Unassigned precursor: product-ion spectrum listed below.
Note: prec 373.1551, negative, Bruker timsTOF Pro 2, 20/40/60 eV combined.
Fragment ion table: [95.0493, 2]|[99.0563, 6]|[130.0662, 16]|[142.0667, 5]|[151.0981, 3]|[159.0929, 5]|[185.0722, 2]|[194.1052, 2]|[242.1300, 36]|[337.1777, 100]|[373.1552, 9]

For [M+Cl]- the neutral molecule weighs 373.1551 - 34.9694 = 338.1857.
35 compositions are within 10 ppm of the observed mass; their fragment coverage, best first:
C18H22N6O +0.6 ppm, 100%
C17H26N2O5 +4.5 ppm, 96%
C18H27FN2OS +8.5 ppm, 96%
C13H22F4N6 +4.4 ppm, 85%
C18H22N6O explains the most fragment signal, so it is taken as the formula (+0.6 ppm, 11 rings plus double bonds).
Fragment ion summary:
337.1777 C18H21N6O-, loss of hydrogen chloride (ClH)
242.1300 C14H16N3O-, loss of C4H6ClN3
159.0929 C10H11N2-, loss of C8H11ClN4O
142.0667 C10H8N-, loss of C8H14ClN5O
130.0662 C9H8N-, loss of C9H14ClN5O
99.0563 C4H7N2O-, loss of C14H15ClN4
Bond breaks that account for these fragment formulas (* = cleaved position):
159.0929 *NCCc1cc2ccccc2[nH]1
142.0667 *CCc1cc2ccccc2[nH]1
130.0662 *Cc1cc2ccccc2[nH]1
Identified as Cc1nnc2n1CC(C(=O)NCCc1cc3ccccc3[nH]1)N(C)C2 (molecular formula C18H22N6O).
WARNING: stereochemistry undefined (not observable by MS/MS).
